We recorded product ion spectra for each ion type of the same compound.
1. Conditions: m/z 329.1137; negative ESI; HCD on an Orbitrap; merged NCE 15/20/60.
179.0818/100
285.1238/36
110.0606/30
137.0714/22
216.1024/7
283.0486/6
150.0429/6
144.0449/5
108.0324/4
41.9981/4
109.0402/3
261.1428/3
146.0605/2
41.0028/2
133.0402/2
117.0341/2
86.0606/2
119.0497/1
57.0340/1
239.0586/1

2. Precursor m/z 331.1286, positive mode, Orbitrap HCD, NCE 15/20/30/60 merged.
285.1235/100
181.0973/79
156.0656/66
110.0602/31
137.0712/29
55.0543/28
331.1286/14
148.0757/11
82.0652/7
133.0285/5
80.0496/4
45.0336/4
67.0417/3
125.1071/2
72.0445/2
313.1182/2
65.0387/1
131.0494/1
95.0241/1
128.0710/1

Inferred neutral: 330.1210 from 329.1137 as [M-H]-; 330.1213 from 331.1286 as [M+H]+
Formula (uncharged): C17H18N2O5
Fragment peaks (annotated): from the [M+H]+ precursor, 285.1235 C16H17N2O3+, 181.0973 C9H13N2O2+, 148.0757 C9H10NO+, 137.0712 C7H9N2O+, 110.0602 C6H8NO+
What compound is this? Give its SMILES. c1ccc2c(c1)C(C(=O)O)N(C(=O)c1coc(CCC)n1)CCO2
